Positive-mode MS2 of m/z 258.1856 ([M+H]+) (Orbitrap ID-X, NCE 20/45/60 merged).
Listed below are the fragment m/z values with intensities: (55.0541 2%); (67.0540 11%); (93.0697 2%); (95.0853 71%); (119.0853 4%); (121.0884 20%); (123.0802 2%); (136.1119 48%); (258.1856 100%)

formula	C17H23NO
smiles	Cc1cc(C)c(NC(=O)C2CC3CCC2C3)c(C)c1
